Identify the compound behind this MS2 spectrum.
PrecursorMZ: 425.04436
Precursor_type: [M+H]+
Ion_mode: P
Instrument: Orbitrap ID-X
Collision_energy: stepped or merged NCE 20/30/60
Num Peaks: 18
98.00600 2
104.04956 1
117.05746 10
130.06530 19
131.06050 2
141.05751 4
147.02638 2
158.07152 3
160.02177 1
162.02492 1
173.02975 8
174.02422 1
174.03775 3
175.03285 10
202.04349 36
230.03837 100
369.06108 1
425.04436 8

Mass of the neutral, [M+H]+ basis: 425.04436 - 1.0073 = 424.0371 Da
Filtering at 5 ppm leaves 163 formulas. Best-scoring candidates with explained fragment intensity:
C17H12F3N4O2PS 0.0 ppm, 100%
C18H12ClF3N4OS -0.4 ppm, 100%
C15H9N10O2PS +0.6 ppm, 100%
C12H14ClFN6O6S +0.6 ppm, 100%
Equal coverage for C18H12ClF3N4OS and C15H9N10O2PS in the MS/MS; the formula we report is C18H12ClF3N4OS (-0.4 ppm, RDBE 13).
Main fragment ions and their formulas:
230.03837 C11H8N3OS+, loss of C7H5ClF3N
202.04349 C10H8N3S+, loss of C8H5ClF3NO
Match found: C18H12ClF3N4OS / O=C(CSc1ccc(-c2ccccn2)nn1)Nc1cc(C(F)(F)F)ccc1Cl
